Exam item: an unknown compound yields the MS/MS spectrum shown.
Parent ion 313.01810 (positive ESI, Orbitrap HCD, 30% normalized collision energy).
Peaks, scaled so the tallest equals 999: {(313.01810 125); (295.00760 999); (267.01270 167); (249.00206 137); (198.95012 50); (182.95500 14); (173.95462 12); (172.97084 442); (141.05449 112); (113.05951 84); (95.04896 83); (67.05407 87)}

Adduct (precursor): [M+H]+. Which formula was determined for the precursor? C12H14BrN2O3+. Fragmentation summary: 295.00760 C12H12BrN2O2+, 267.01270 C11H12BrN2O+, 249.00206 C11H10BrN2+, 172.97084 C5H6BrN2+, 141.05449 C7H9O3+. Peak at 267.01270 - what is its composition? C11H12BrN2O+. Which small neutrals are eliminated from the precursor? H2O (water) to 295.00760, CH2O2 (formic acid (or H2O + CO)) to 267.01270. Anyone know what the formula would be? C12H13BrN2O3. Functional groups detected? carboxylic acid, amide, pyridine, aryl bromide. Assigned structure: O=C(O)C1CCC(C(=O)Nc2ccc(Br)cn2)C1.
